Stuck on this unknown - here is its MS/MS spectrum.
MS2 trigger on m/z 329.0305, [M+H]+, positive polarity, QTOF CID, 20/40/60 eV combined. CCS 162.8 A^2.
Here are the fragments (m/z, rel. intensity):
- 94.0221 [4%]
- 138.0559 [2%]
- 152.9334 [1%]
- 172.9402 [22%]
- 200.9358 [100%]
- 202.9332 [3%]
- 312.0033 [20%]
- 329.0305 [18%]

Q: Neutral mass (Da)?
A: 328.0223
Q: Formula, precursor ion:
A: C13H15BrFN2O2+
Q: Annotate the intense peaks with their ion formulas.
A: 312.0033 C13H12BrFNO2+, 200.9358 C7H3BrFO+, 172.9402 C6H3BrF+, 94.0221 C6H3F+
Q: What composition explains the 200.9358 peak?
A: C7H3BrFO+
Q: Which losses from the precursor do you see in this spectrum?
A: H3N (ammonia) to 312.0033
Q: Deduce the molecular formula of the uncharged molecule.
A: C13H14BrFN2O2
Q: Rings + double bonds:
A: 7
Q: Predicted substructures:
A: amide; benzene ring; pyrrolidine; aryl fluoride; aryl bromide
Q: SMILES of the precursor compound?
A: CC1CN(C(=O)c2ccc(Br)cc2F)CC1C(N)=O
Q: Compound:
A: (3S,4S)-1-(4-bromo-2-fluorobenzoyl)-4-methylpyrrolidine-3-carboxamide
